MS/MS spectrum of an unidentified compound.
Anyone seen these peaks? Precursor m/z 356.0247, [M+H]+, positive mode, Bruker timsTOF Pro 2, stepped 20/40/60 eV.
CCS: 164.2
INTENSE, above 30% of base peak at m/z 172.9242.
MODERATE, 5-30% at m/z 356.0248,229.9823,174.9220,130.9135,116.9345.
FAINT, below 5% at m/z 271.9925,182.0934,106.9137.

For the [M+H]+ case the neutral comes to 356.0247 - 1.0073 = 355.0174 Da.
Elemental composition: C13H14BrN3O4, +1.8 ppm, RDBE 8.
Consistent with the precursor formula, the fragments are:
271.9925 C10H11BrNO3+, loss of C3H4N2O
229.9823 C8H9BrNO2+, loss of C5H6N2O2
172.9242 C5H2BrO2+, loss of C8H13N3O2
116.9345 C3H2Br+, loss of C10H13N3O4
Identified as n1nc(C2CN(C(=O)c3ccoc3Br)CC(C)O2)oc1C (molecular formula C13H14BrN3O4).
Stereoisomers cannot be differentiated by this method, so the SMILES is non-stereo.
